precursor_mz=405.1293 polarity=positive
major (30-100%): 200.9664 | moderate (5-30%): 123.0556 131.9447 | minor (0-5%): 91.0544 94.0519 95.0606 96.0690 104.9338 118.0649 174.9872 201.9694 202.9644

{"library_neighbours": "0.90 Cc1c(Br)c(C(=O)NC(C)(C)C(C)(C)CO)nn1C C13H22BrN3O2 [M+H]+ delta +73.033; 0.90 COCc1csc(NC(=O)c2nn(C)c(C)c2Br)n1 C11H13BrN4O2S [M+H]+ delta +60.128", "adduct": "[M+H]+", "formula": "C19H25BrN4O", "precursor_ion": "C19H26BrN4O+", "fragments": "200.9664 C6H6BrN2O+, 174.9872 C5H8BrN2+, 123.0556 C6H7N2O+", "rdbe": "9", "smiles": "Cc1nn(C)c(C(=O)NCc2ccc(CN3CCCCC3)cc2)c1Br", "instrument": "Bruker timsTOF Pro 2", "collision_energy": "60 eV", "ccs": "198.5"}
